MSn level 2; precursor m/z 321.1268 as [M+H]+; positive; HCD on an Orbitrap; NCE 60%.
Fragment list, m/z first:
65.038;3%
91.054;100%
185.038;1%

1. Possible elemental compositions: C16H20N2O3S (+0.2 ppm), C11H23F2O6P (-1.6 ppm), C9H23ClFN4O3P (+4.7 ppm); 29 CHNOPSFCl formulas within 5 ppm
2. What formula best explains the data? C16H20N2O3S
3. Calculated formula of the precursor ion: C16H21N2O3S+
4. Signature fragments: 91.054 = benzyl/tropylium
5. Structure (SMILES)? CCOC(=O)c1sc(NCCOCc2ccccc2)nc1C
6. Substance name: ethyl 2-{[2-(benzyloxy)ethyl]amino}-4-methyl-1,3-thiazole-5-carboxylate
